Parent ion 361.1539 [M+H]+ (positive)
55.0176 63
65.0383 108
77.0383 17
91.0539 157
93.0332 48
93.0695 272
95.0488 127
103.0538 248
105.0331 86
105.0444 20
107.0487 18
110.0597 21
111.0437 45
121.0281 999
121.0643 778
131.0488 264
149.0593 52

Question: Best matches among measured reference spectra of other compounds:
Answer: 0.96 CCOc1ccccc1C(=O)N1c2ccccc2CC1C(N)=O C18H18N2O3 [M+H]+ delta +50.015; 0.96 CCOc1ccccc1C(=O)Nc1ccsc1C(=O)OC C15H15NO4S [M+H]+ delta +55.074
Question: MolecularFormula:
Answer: C22H20N2O3
Question: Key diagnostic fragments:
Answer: 105.0331 = benzoyl
Question: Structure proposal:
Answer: CCOc1ccccc1C(=O)Nc1cccc(NC(=O)c2ccccc2)c1
Question: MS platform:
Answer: Orbitrap ID-X
Question: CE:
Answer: NCE 60%
